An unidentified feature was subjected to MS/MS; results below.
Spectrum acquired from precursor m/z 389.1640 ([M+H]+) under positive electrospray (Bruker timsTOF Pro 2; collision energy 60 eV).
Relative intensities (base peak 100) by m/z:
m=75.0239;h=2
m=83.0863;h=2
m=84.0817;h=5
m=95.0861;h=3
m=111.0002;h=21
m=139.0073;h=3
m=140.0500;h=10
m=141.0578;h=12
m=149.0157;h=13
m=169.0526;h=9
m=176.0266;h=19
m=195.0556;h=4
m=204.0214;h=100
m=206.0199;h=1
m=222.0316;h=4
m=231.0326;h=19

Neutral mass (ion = [M+H]+): 389.1640 - 1.0073 = 388.1567 Da.
Taking C21H25ClN2O3 from the 116 candidates at 10 ppm (+3.5 ppm error, RDBE 10).
What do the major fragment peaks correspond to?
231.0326 C12H8ClN2O+, loss of C9H18O2
204.0214 C11H7ClNO+, loss of C10H19NO2
176.0266 C10H7ClN+, loss of C11H19NO3
141.0578 C10H7N+, loss of C11H19ClNO3
140.0500 C10H6N+, loss of C11H20ClNO3
111.0002 C6H4Cl+, loss of C15H22N2O3
95.0861 C7H11+, loss of C14H15ClN2O3
84.0817 C5H10N+, loss of C16H16ClNO3
Result: 6-(4-chlorophenoxy)-N-(2,2-dimethyloxan-4-yl)-N-ethylpyridine-2-carboxamide | C21H25ClN2O3 | CCN(C(=O)c1cccc(Oc2ccc(Cl)cc2)n1)C1CCOC(C)(C)C1
